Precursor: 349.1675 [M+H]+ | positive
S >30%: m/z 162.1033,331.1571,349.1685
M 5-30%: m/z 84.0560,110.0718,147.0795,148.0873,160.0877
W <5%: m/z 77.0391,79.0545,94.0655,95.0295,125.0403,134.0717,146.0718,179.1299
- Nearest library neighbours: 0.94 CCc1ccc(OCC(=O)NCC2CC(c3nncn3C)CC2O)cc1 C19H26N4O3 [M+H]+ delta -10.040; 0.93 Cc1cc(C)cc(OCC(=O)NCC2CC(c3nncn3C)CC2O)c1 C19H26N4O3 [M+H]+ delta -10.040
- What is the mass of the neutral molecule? 348.1598
- Possible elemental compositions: C19H25ClN2O2 (-0.7 ppm), C17H21FN4O3 (+1.3 ppm), C13H25F4N2O2P (+3.6 ppm), C17H30ClO3P (-5.4 ppm); 59 CHNOPSFCl formulas within 10 ppm
- What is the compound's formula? C17H21FN4O3
- Assign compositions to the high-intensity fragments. 331.1571 C17H20FN4O2+, 148.0873 C8H10N3+, 146.0718 C8H8N3+, 134.0717 C7H8N3+, 125.0403 C7H6FO+, 110.0718 C5H8N3+, 95.0295 C6H4F+, 84.0560 C3H6N3+
- Substructure-indicative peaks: 77.0391 = phenyl
- 2D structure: O(CC(=O)NCC1CC(c2nncn2C)CC1O)c1ccc(F)cc1
- Which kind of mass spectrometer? Bruker timsTOF Pro 2
- Which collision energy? stepped 20/40/60 eV
- Collision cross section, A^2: 186.4
